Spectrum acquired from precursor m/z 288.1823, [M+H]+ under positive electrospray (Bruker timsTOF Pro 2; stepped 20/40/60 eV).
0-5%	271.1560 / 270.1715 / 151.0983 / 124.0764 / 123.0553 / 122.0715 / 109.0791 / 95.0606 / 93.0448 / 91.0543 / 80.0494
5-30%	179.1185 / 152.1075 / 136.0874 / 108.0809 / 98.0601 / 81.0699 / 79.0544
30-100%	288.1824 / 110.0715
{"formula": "C15H21N5O", "fragments": "179.1185 C10H15N2O+, 110.0715 C5H8N3+, 81.0699 C6H9+", "smiles": "c1(NCCNC(=O)C2(C#N)CCCCC2)ccc(C)nn1"}
